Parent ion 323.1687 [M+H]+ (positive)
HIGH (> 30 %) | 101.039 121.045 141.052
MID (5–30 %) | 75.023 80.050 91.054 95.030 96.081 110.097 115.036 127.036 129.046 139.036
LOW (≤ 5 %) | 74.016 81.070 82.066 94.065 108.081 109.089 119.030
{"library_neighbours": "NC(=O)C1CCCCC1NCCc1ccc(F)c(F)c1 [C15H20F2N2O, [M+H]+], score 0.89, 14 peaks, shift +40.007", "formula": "C16H20F2N4O", "diagnostic_ions": "91.054 = benzyl/tropylium", "smiles": "OC1(Cn2ccnn2)CCCN(CCc2ccc(F)c(F)c2)C1", "instrument": "Bruker timsTOF Pro 2", "collision_energy": "60 eV", "ccs": "168.0"}
